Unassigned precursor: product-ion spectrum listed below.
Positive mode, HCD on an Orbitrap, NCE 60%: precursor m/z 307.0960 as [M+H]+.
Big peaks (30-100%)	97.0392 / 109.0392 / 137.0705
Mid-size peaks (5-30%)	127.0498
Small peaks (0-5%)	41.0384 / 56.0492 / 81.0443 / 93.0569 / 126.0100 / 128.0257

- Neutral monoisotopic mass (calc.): 306.0884
- Precursor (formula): C14H16ClN4O2+
- Can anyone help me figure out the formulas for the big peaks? 137.0705 C7H9N2O+, 128.0257 C6H7ClN+, 109.0392 C5H5N2O+, 97.0392 C4H5N2O+, 81.0443 C4H5N2+
- Suggest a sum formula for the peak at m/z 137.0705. C7H9N2O+
- From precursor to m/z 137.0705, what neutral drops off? C7H7ClN2O
- Candidate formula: C14H15ClN4O2
- Sum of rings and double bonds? 9
- What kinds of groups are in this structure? urea; benzene ring; aryl chloride
- Which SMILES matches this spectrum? c1cc(NC(=O)NCCCn2ncccc2=O)ccc1Cl
